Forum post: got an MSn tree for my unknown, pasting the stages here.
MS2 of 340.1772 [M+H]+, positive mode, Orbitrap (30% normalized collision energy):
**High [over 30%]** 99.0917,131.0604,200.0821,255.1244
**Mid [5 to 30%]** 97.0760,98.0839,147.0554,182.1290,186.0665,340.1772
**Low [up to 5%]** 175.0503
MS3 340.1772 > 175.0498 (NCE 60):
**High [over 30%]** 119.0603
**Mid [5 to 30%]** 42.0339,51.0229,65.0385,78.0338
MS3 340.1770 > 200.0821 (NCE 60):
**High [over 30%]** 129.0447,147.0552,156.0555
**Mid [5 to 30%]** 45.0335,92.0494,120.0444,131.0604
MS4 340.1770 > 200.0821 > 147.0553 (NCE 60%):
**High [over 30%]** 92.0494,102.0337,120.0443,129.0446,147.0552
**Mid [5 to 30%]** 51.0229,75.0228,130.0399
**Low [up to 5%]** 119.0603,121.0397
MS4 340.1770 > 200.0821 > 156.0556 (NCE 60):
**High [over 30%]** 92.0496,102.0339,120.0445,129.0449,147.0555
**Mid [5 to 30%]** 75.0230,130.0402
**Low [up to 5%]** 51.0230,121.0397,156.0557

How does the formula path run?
C18H22N5O2+ -(C7H12N2O)-> C11H10N3O+ -(C3H3N)-> C8H7N2O+
C18H22N5O2+ -(C7H12N2O)-> C11H10N3O+ -(C2H4O)-> C9H6N3+
Q: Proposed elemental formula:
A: C18H21N5O2
Q: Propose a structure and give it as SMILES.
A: c1cnc2c(C(=O)N3CCN(CC(=O)NCC=C)CC3)nccc2c1
